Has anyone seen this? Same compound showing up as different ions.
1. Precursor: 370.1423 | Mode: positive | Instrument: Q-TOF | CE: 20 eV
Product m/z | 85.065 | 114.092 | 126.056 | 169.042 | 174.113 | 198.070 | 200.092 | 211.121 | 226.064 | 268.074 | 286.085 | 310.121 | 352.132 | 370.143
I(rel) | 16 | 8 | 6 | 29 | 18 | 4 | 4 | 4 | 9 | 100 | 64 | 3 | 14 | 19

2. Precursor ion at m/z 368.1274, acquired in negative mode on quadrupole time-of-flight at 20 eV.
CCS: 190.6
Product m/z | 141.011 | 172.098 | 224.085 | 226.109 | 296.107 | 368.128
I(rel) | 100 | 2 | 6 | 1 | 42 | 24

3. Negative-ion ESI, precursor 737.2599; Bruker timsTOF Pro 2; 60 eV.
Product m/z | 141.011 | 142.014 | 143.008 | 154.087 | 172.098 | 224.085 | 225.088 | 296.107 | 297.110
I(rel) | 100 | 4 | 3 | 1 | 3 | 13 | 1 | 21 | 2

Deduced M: 369.1350 from 370.1423 as [M+H]+; 369.1347 from 368.1274 as [M-H]-; 369.1336 from 737.2599 as [2M-H]-.
Question: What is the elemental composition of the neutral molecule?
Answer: C18H24ClNO5
Question: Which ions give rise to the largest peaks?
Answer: from the [2M-H]- precursor, 296.107 C15H19ClNO3-; 224.085 C12H15ClNO-; 141.011 C7H6ClO-
Question: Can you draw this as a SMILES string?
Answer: Cc1cc(Cl)ccc1OC(C)C(=O)N(CCC(=O)O)C1CCOCC1
